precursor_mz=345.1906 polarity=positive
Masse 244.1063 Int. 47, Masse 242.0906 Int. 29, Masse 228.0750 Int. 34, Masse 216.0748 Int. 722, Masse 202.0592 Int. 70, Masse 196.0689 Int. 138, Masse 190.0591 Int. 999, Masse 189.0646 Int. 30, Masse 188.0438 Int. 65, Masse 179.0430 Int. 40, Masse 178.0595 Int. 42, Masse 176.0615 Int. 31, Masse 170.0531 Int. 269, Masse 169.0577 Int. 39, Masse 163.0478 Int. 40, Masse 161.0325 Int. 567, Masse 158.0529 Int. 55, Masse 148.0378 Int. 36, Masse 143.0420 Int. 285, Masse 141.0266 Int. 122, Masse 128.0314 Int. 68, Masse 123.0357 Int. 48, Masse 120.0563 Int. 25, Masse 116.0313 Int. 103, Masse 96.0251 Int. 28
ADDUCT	[M+H]+
FORMULA	C16H23F3N4O
PRECURSOR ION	C16H24F3N4O+
GROUPS	secondary amine, piperidine, pyrimidine, trifluoromethyl
SMILES	Cc1cc(C(F)(F)F)nc(N2CCC(NC3CCOCC3)CC2)n1
INSTRUMENT	Bruker timsTOF Pro 2
COLLISION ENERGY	60 eV
CCS	181.9
